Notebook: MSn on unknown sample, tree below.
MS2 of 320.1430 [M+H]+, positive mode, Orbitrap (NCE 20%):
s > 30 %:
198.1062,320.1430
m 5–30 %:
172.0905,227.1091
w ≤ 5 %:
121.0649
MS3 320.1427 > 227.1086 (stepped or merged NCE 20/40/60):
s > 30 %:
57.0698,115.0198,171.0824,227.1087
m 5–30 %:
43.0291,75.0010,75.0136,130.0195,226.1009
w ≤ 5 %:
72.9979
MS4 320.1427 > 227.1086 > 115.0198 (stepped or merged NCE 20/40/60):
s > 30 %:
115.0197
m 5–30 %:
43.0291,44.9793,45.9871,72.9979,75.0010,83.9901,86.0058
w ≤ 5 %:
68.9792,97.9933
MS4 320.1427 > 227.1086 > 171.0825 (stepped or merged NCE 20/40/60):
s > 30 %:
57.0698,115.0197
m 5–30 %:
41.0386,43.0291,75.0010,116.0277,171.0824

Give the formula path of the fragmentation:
C16H22N3O2S+ -(C6H5O)-> C10H17N3OS+ -(C7H12O)-> C3H5N3S+
C16H22N3O2S+ -(C6H5O)-> C10H17N3OS+ -(C3H4O)-> C7H13N3S+
formula	C16H21N3O2S
smiles	CC(Oc1ccccc1)C(=O)Nc1nnc(CC(C)(C)C)s1
